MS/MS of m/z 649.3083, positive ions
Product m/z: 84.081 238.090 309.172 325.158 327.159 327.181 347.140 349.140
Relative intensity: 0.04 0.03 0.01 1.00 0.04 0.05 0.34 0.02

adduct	[2M+H]+
neutral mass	324.1508
formula	C16H24N2O3S
smiles	CCCC(=O)NCc1cccc(S(=O)(=O)N2CCCCC2)c1
name	N-{[3-(piperidine-1-sulfonyl)phenyl]methyl}butanamide
instrument	Bruker timsTOF Pro 2
collision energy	40 eV
ccs	246.4
